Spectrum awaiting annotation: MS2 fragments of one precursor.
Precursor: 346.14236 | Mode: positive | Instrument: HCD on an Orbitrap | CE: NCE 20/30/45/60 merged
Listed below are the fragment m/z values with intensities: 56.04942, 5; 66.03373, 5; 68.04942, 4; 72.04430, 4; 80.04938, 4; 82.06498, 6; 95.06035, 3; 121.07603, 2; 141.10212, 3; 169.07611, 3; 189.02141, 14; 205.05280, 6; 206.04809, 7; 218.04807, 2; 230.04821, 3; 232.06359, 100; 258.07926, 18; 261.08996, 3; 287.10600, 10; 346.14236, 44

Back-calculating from [M+H]+, 346.14236 - 1.0073 yields a neutral mass of 345.1351 Da.
Tolerance 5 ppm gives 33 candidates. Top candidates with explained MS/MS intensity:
C15H16FN7O2 +0.4 ppm, 100%
C16H20N5O2P -1.1 ppm, 100%
C17H20ClN5O -1.6 ppm, 100%
C14H23N3O5S -2.2 ppm, 98%
C18H15N7O +3.7 ppm, 100%
Both C17H20ClN5O and C18H15N7O account for the product ions equally. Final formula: C17H20ClN5O (-1.6 ppm, RDBE 10).
Main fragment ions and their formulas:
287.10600 C15H16ClN4+, loss of C2H5NO
258.07926 C14H13ClN3+, loss of C3H8N2O
232.06359 C12H11ClN3+, loss of C5H10N2O
206.04809 C10H9ClN3+, loss of C7H12N2O
189.02141 C10H6ClN2+, loss of C7H15N3O
82.06498 C5H8N+, loss of C12H13ClN4O
66.03373 C4H4N+, loss of C13H17ClN4O
The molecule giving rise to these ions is N1(c2ccc(-c3ccccc3Cl)nn2)CCN(CC(=O)NC)CC1 (C17H20ClN5O).
